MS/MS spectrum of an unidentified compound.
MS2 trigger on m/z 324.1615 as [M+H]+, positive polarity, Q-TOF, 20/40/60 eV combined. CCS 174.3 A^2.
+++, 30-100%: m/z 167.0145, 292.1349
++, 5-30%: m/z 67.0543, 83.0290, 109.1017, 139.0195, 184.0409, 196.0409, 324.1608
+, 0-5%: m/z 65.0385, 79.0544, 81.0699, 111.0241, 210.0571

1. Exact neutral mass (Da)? 323.1533
2. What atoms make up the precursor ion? C17H23FNO4+
3. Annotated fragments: 292.1349 C16H19FNO3+; 196.0409 C9H7FNO3+; 184.0409 C8H7FNO3+; 167.0145 C8H4FO3+; 139.0195 C7H4FO2+; 109.1017 C8H13+; 81.0699 C6H9+; 67.0543 C5H7+
4. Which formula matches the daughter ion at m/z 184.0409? C8H7FNO3+
5. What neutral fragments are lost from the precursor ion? CH4O (methanol) to 292.1349
6. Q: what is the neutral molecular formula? C17H22FNO4
7. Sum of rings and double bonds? 7
8. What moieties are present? carboxylic acid; amide; methoxy; benzene ring; pyrrolidine; aryl fluoride
9. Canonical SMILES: CCCC1(COC)CCCN1C(=O)c1ccc(C(=O)O)cc1F
